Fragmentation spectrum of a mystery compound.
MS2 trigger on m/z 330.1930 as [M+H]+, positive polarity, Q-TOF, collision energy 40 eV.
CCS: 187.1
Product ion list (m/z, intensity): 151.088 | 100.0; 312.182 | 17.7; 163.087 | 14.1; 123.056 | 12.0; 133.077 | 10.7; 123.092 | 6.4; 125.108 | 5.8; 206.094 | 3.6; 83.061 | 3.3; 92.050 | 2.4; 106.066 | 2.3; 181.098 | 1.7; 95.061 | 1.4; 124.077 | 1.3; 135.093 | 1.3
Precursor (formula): C17H24N5O2+. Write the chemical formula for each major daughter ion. 312.182 C17H22N5O+, 163.087 C9H11N2O+, 151.088 C8H11N2O+, 133.077 C8H9N2+, 123.056 C6H7N2O+. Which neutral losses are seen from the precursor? H2O (water) to 312.182. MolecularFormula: C17H23N5O2. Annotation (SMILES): CC(C)c1nn(C)cc1C(=O)Nc1ccc(N2CCOCC2)cn1.
